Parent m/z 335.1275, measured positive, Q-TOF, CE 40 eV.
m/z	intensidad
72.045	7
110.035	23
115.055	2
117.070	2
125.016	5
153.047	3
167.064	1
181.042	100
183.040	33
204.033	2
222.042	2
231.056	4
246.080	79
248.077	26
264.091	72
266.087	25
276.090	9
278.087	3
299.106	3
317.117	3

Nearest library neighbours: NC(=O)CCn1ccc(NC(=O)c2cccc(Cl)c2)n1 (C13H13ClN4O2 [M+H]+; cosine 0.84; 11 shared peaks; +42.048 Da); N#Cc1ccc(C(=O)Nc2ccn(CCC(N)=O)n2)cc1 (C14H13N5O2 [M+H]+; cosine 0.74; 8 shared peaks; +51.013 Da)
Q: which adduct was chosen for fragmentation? [M+H]+
Which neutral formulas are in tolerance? C16H19ClN4O2 (+1.7 ppm), C10H21ClF2N4O4 (-5.1 ppm), C9H13F3N10O (-7.1 ppm), C15H20F2O6 (-7.7 ppm); 76 CHNOPSFCl formulas within 10 ppm
Which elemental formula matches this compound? C16H19ClN4O2
Do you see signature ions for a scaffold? 125.016 = chlorobenzyl
Which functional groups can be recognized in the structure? amide, benzene ring, pyrazole, aryl chloride
Candidate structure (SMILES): CC(C)c1ccc(C(=O)Nc2ccn(CCC(N)=O)n2)cc1Cl
Compound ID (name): N-[1-(2-carbamoylethyl)-1H-pyrazol-3-yl]-3-chloro-4-(propan-2-yl)benzamide
